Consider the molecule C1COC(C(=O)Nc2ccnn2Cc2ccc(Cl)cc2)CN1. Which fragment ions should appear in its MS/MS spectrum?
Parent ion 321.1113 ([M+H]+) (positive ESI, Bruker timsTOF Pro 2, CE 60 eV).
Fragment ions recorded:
86.060	53
89.039	233
90.047	96
99.000	107
125.016	999
Collision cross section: 170.4
